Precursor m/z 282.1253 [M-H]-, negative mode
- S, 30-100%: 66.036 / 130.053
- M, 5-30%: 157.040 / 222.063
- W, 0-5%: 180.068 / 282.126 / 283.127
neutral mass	283.1321
formula	C16H17N3O2
fragments	157.040 C9H5N2O-, 130.053 C8H6N2-, 66.036 C4H4N-
smiles	COCCn1ccc2cc(NC(=O)c3ccc[nH]3)ccc21
name	N-[1-(2-methoxyethyl)-1H-indol-5-yl]-1H-pyrrole-2-carboxamide
instrument	Bruker timsTOF Pro 2
collision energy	40 eV
ccs	176.5
